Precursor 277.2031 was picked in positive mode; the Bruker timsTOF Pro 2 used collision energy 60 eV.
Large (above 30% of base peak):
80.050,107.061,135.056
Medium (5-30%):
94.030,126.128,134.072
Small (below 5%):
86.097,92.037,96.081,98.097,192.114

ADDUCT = [M+H]+
FORMULA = C15H24N4O
RDBE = 6
GROUPS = amide; tertiary amine; piperidine; pyrimidine
NAME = 2,4-dimethyl-N-[1-(piperidin-1-yl)propan-2-yl]pyrimidine-5-carboxamide
SMILES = N(C(=O)c1cnc(C)nc1C)C(C)CN1CCCCC1
